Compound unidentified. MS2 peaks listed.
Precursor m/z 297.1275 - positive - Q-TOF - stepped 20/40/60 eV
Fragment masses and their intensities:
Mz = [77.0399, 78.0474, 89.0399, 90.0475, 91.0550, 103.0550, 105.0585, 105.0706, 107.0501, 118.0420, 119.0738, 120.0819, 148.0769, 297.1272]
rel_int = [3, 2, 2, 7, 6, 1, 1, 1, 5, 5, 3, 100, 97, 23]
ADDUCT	[M+H]+
NEUTRAL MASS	296.1195
DIAGNOSTIC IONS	91.0550 = benzyl/tropylium, 77.0399 = phenyl
FORMULA	C14H20N2O3S
SMILES	CNC(=O)c1ccc(CN2CCCS(=O)(=O)CC2)cc1
